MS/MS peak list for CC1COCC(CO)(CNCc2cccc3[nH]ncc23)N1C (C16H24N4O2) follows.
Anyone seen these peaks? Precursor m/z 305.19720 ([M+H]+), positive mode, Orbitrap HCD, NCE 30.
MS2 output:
minor (<5%): 140.10692 [C8H14NO+] 305.19855 [C16H25N4O2+] 100.07543 [C5H10NO+]
intermediate (5-30%): 102.09111 [C5H12NO+] 86.09614 [C5H12N+] 128.10686 [C7H14NO+] 131.06029 [C8H7N2+] 72.08048 [C4H10N+]
dominant (>30%): 158.11752 [C8H16NO2+]
